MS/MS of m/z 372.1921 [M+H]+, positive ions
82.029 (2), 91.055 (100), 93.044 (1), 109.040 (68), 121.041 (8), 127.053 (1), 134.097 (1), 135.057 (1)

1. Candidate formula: C20H25N3O4
2. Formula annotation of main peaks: 121.041 C6H5N2O+, 109.040 C5H5N2O+, 91.055 C7H7+
3. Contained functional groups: carboxylic acid, amide, benzene ring, pyrazole
4. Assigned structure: Cc1c(C(=O)N(Cc2ccccc2)C(C)C(=O)O)cnn1C1CCOCC1
5. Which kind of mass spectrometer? Bruker timsTOF Pro 2
6. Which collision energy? 60 eV
7. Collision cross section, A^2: 188.0
